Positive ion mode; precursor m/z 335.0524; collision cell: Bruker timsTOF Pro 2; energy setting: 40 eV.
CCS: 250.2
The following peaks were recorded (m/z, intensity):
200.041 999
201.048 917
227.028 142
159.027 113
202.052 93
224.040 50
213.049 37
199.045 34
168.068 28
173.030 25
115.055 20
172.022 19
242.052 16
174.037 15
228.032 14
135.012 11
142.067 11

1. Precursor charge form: [M+H]+
2. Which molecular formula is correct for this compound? C15H14N2O3S2
3. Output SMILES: CCS(=O)(=O)CC(=O)Nc1nc2c(ccc3ccccc32)s1
